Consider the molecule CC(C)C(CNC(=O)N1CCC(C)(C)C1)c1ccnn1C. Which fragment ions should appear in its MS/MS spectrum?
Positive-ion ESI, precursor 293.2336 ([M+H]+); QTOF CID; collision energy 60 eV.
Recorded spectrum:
strong (>30%): 83.085 [C6H11+] 84.081 [C5H10N+] 95.060 [C5H7N2+] 100.112 [C6H14N+] 123.092 [C7H11N2+]
medium (5-30%): 98.096 [C6H12N+] 109.076 [C6H9N2+] 121.076 [C7H9N2+]
CCS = 175.5
